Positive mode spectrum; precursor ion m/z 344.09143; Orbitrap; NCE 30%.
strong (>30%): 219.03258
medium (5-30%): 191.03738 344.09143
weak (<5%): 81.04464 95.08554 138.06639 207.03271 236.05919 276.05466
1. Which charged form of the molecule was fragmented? [M+H]+
2. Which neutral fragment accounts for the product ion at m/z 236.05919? C5H4N2O
3. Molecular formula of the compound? C16H14ClN5O2
4. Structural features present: amide; pyridine; pyrazole; pyrimidine; aryl chloride
5. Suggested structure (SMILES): O=C(Cn1cccn1)N1CCc2nc3ccc(Cl)cn3c(=O)c2C1
